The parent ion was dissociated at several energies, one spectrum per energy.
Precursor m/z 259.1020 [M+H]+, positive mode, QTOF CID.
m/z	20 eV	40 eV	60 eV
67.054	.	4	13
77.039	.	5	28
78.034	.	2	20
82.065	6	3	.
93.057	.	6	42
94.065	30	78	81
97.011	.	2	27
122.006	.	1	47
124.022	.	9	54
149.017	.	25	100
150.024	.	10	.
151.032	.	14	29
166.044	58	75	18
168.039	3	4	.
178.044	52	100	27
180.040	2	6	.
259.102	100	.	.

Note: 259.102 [C13H15N4S+] is the top peak at low CE, replaced by 149.017 [C7H5N2S+] once the energy is high.
1. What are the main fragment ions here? 178.044 C8H8N3S+, 166.044 C7H8N3S+, 151.032 C7H7N2S+, 150.024 C7H6N2S+, 149.017 C7H5N2S+, 94.065 C6H8N+, 93.057 C6H7N+, 78.034 C5H4N+
2. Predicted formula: C13H14N4S
3. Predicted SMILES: Cc1cc2c(NCCc3ccc[nH]3)ncnc2s1
